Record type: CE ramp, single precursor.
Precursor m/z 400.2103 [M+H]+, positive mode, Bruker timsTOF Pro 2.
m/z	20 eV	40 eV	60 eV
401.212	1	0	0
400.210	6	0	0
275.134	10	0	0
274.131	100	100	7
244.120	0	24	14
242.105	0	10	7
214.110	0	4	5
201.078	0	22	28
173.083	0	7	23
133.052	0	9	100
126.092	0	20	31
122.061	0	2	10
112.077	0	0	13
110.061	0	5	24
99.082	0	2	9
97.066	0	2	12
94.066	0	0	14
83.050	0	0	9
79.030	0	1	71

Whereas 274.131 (C13H16N5O2+) is the most intense fragment under gentle conditions, 133.052 (C6H5N4+) prevails under harsh ones.
- Can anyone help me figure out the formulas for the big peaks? 274.131 C13H16N5O2+; 244.120 C12H14N5O+; 201.078 C10H9N4O+; 173.083 C9H9N4+; 133.052 C6H5N4+; 126.092 C7H12NO+; 112.077 C6H10NO+; 110.061 C6H8NO+
- Assigned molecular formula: C19H25N7O3
- Any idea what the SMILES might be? CC(C)(C)c1noc(CN2CCC(OC)(c3nc(-c4cnccn4)no3)CC2)n1
